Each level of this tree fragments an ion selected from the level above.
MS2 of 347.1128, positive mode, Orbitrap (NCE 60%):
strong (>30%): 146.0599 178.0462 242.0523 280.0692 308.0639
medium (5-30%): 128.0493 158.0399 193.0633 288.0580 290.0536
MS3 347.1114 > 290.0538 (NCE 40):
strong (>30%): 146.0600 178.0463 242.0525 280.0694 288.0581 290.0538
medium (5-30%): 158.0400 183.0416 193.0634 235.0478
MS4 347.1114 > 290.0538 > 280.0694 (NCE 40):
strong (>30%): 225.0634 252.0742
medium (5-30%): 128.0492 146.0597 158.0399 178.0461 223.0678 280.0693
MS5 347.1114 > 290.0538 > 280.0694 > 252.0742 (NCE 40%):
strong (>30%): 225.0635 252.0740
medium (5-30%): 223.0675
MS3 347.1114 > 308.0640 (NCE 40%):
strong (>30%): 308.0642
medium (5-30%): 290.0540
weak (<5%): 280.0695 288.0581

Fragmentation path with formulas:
C17H14F3N4O+ -(C3H7N)-> C14H7F3N3O+
C17H14F3N4O+ -(FH6N)-> C17H8F2N3O+
ADDUCT	[M+H]+
FORMULA	C17H13F3N4O
SMILES	C=CCNC(=O)c1cnn2c(C(F)(F)F)cc(-c3ccccc3)nc12
